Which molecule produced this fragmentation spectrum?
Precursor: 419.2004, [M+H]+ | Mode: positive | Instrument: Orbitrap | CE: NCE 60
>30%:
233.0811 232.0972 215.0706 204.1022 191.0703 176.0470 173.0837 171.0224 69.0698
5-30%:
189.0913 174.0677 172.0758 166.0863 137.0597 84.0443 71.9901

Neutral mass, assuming [M+H]+: 419.2004 - 1.0073 = 418.1931 Da.
formula_candidates=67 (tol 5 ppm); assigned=C22H30N2O4S; error=+1.2 ppm; rdbe=9
Main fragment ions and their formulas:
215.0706 C13H11O3+, loss of C9H20N2OS
204.1022 C12H14NO2+, loss of C10H17NO2S
173.0837 C11H11NO+, loss of C11H20NO3S
171.0224 C6H7N2O2S+, loss of C16H24O2
69.0698 C5H9+, loss of C17H22N2O4S; prenyl cation
These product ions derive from COc1ccc(OC)c(C2NC(=S)NC(C)=C2C(=O)OC2CCC(C)C(C)C2)c1, molecular formula C22H30N2O4S.
